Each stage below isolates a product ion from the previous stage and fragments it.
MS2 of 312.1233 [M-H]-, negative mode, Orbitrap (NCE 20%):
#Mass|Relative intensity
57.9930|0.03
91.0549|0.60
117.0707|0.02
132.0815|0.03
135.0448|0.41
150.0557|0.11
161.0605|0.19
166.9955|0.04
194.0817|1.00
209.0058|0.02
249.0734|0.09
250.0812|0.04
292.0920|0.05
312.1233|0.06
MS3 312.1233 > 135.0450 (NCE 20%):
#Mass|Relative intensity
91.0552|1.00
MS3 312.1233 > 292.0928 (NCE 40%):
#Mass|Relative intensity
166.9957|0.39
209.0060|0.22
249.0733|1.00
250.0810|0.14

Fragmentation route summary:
C18H18NO4- -(C10H11NO2)-> C8H7O2-
Q: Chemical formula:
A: C18H19NO4
Q: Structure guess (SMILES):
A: O=C(O)C(Cc1ccccc1)CN(O)C(=O)Cc1ccccc1
Q: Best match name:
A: CPA inhibitor
